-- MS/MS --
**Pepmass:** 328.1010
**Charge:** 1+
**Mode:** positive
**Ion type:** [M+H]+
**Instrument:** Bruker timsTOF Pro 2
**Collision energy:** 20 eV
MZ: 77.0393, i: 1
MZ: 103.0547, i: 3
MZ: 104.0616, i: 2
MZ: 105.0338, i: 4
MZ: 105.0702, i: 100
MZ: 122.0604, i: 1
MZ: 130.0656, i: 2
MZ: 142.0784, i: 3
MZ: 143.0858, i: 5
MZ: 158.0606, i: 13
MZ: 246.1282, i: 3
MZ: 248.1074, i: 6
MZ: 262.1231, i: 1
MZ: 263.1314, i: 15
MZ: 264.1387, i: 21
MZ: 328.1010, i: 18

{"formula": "C18H17NO3S", "groups": "sulfone; benzene ring", "smiles": "C(c1ccccc1C)S(=O)(=O)Cc1coc(-c2ccccc2)n1", "name": "4-{[(2-methylphenyl)methanesulfonyl]methyl}-2-phenyl-1,3-oxazole"}
